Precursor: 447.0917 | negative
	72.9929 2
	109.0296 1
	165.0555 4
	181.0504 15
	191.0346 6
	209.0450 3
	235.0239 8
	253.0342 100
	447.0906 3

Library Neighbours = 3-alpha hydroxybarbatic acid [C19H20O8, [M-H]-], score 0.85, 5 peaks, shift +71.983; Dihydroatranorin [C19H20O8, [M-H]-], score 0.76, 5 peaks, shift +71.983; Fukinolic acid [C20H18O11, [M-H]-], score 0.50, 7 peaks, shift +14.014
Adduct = [M-H]-
Formula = C21H20O11
Np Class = Shikimates and Phenylpropanoids > Phenylpropanoids (C6-C3)
Smiles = COc1ccc(C=CC(=O)OC(C(=O)O)C(O)(Cc2ccc(O)c(O)c2)C(=O)O)cc1O
Name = Cimicifugic acid B
Main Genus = Actaea
Instrument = Orbitrap ID-X
Collision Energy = NCE 15%
